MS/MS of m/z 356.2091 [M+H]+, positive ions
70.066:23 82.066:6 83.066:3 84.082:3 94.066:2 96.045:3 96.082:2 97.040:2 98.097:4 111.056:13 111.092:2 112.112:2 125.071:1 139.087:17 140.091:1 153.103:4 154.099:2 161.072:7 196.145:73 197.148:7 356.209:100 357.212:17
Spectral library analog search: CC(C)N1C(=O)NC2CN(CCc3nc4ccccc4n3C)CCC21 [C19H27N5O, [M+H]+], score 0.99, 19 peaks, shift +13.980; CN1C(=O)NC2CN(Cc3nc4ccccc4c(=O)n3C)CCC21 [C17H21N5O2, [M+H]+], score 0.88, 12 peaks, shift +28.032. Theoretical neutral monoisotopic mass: 355.2008. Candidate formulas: C19H25N5O2 (+2.8 ppm), C11H30ClN9S (-4.3 ppm), C17H35Cl2NO2 (-7.5 ppm); 33 CHNOPSFCl formulas within 10 ppm. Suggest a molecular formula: C19H25N5O2. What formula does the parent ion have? C19H26N5O2+. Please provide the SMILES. CC(C)N1C(=O)NC2CN(Cc3nc4ccccc4c(=O)n3C)CCC21. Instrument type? Bruker timsTOF Pro 2. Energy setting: 20/40/60 eV combined. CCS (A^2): 182.2.
